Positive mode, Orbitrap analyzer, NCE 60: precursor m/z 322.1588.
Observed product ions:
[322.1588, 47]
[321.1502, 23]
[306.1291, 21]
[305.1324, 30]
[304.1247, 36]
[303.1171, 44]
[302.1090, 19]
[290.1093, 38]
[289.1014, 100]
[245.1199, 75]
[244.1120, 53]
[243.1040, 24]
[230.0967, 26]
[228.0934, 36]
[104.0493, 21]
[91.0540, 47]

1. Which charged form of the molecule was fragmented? [M+H]+
2. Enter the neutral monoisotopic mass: 321.1517
3. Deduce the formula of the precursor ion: C24H20N+
4. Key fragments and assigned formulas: 304.1247 C24H16+; 245.1199 C18H15N+; 244.1120 C18H14N+
5. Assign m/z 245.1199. C18H15N+
6. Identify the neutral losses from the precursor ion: C6H6 (benzene) to 244.1120
7. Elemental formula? C24H19N
8. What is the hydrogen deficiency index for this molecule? 16
9. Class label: Benzene and substituted derivatives
10. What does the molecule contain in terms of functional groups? aniline nitrogen, benzene ring
11. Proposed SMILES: Nc1c(-c2ccccc2)cc(-c2ccccc2)cc1-c1ccccc1
12. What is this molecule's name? 2,4,6-Triphenylaniline
